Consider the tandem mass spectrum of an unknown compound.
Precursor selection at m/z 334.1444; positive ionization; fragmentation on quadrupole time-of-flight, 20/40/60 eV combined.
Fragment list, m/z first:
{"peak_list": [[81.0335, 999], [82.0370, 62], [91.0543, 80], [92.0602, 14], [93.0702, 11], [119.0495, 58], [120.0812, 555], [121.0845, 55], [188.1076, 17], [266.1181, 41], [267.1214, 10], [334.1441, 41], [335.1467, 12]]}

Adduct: [M+H]+
Neutral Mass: 333.1365
Precursor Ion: C21H20NO3+
Fragments: 120.0812 C8H10N+, 91.0543 C7H7+, 81.0335 C5H5O+
Diagnostic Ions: 91.0543 = benzyl/tropylium
Formula: C21H19NO3
Rdbe: 13
Groups: amide; benzene ring; furan
Smiles: Cc1ccc(N(Cc2ccco2)C(=O)C2Cc3ccccc3O2)cc1
